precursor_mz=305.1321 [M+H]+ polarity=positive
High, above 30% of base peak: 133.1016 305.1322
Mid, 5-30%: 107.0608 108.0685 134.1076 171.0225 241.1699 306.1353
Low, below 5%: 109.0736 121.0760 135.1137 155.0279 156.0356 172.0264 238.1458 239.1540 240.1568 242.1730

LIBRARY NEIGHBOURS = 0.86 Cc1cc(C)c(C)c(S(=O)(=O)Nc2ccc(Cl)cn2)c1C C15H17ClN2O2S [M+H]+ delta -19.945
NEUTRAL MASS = 304.1245
FORMULA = C16H20N2O2S
FRAGMENTS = 171.0225 C6H7N2O2S+, 133.1016 C10H13+, 108.0685 C6H8N2+, 107.0608 C6H7N2+
RDBE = 8
SMILES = Cc1cccnc1NS(=O)(=O)c1c(C)c(C)cc(C)c1C
INSTRUMENT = Bruker timsTOF Pro 2
COLLISION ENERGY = 20 eV
CCS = 169.3
